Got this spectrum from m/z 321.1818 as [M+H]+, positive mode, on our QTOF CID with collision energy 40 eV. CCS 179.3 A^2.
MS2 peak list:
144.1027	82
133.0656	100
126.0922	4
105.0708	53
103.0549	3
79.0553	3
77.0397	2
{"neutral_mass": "320.1736", "precursor_ion": "C17H25N2O4+", "fragments": "144.1027 C7H14NO2+; 133.0656 C9H9O+; 126.0922 C7H12NO+; 105.0708 C8H9+; 103.0549 C8H7+; 79.0553 C6H7+", "diagnostic_ions": "77.0397 = phenyl", "formula": "C17H24N2O4", "rdbe": "7", "groups": "amide; alcohol; tertiary amine; benzene ring; pyrrolidine", "name": "N-(3,4-dihydro-2H-1-benzopyran-4-yl)-2-[4-hydroxy-2-(hydroxymethyl)pyrrolidin-1-yl]propanamide", "smiles": "CC(C(=O)NC1CCOc2ccccc21)N1CC(O)CC1CO"}
